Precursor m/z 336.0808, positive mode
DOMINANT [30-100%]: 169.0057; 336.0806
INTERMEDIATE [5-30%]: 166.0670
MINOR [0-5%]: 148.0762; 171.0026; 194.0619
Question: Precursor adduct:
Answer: [M+H]+
Question: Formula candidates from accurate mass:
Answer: C17H15ClFNO3 (+3.2 ppm), C10H9F4N7O2 (-5.6 ppm), C8H19FN3O6PS (+5.7 ppm), C10H11F6N3O3 (+9.1 ppm); 90 CHNOPSFCl formulas within 10 ppm
Question: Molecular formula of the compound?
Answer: C17H15ClFNO3
Question: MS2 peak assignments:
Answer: 166.0670 C9H9FNO+
Question: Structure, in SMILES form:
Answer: COc1ccc(C(=O)N2CC(C)Oc3cc(F)ccc32)cc1Cl
Question: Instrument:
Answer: Bruker timsTOF Pro 2
Question: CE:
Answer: 20 eV
Question: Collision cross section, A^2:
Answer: 175.3
